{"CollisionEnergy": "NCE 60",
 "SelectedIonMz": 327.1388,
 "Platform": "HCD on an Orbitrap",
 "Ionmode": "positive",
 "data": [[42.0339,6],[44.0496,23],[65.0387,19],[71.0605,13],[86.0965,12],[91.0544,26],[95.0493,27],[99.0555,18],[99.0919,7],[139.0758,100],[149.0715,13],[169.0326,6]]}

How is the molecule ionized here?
[M+H]+
Possible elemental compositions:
C13H27O5PS (-0.5 ppm), C15H20ClFN4O (+1.7 ppm), C14H25Cl2FN2O (-3.9 ppm), C15H22N2O4S (+4.6 ppm); 26 CHNOPSFCl formulas within 5 ppm
Anyone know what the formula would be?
C15H22N2O4S
SMILES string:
CCOc1cccc(S(=O)(=O)N2CCN(C(C)C)C(=O)C2)c1
